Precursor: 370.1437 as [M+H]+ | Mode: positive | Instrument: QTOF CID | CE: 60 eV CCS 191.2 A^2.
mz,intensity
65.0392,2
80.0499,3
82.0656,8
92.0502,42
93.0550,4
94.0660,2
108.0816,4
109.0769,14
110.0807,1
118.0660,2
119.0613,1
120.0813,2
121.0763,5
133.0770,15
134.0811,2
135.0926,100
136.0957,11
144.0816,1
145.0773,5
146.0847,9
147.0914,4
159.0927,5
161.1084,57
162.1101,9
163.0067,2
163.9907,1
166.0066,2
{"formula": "C19H20ClN5O", "smiles": "c1cc(C)cc(N2CCN(Cc3nc4ccc(Cl)cc4c(=O)[nH]3)CC2)n1"}
